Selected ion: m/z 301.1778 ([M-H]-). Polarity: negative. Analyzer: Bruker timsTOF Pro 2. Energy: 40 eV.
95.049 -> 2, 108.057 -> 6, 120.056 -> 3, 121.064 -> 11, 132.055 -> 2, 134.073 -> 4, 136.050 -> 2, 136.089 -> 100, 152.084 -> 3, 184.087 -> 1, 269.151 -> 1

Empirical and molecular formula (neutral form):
C15H22N6O
Assign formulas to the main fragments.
136.089 C7H10N3-, 134.073 C7H8N3-, 108.057 C5H6N3-
Which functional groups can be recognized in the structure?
methoxy; pyrrolidine; pyrimidine
Annotated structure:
c1(CC)cc(N2CC(OC)CC2c2nc(C)n[nH]2)nc(C)n1
